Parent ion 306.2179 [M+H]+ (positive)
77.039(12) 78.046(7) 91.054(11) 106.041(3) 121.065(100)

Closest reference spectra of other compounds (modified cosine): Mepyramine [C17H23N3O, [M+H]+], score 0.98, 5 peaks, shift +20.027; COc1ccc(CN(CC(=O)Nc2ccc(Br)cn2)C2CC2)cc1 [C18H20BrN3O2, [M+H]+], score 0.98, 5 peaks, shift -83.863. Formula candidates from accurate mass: C17H27N3O2 (+1.0 ppm), C16H32ClNO2 (-5.0 ppm), C15H26F3N3 (+9.0 ppm); 9 CHNOPSFCl formulas within 10 ppm. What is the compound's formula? C17H27N3O2. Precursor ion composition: C17H28N3O2+. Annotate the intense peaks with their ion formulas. 121.065 C8H9O+, 91.054 C7H7+, 78.046 C6H6+, 77.039 C6H5+. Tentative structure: COc1ccc(CCC(=O)NCCN2CCN(C)CC2)cc1. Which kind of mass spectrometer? Bruker timsTOF Pro 2. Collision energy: 60 eV. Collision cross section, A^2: 170.9.
